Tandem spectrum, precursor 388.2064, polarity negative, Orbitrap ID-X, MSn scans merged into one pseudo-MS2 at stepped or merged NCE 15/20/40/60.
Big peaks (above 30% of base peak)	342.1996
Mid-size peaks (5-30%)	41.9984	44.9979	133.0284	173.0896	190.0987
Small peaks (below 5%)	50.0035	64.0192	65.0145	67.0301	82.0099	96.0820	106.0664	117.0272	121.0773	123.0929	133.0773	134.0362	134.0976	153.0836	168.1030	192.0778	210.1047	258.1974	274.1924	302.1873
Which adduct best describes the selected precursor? [M+HCOO]-
MolecularFormula: C17H27F2N3O2
Top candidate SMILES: C(=O)(NCC1(O)CCCCCC1)c1cnn(CC(C)C)c1C(F)F
